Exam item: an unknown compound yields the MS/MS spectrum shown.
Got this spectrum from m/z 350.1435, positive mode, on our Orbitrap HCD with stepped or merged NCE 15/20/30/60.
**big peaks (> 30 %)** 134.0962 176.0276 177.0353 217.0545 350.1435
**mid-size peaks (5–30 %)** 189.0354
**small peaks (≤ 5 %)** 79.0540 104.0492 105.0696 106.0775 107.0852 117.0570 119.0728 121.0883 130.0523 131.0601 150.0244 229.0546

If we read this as [M+H]+, the neutral should be 350.1435 - 1.0073 = 349.1362 Da.
With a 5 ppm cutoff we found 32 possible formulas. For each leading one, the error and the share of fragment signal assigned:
C19H19N5S +0.3 ppm, 100%
C14H22F2N3O3P -1.3 ppm, 100%
C18H21ClFN3O +1.4 ppm, 100%
Fragment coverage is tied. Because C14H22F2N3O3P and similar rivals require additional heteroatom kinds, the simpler C19H19N5S is chosen (+0.3 ppm; RDBE 13).
The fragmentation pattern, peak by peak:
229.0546 C11H9N4S+, loss of C8H11N
217.0545 C10H9N4S+, loss of C9H11N
189.0354 C9H7N3S+, loss of C10H13N2
177.0353 C8H7N3S+, loss of C11H13N2
176.0276 C8H6N3S+, loss of C11H14N2
134.0962 C9H12N+, loss of C10H8N4S
105.0696 C8H9+, loss of C11H11N5S
Correct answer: Cc1ccc(NCc2nnc(SCC#N)n2-c2ccccc2)c(C)c1 with formula C19H19N5S
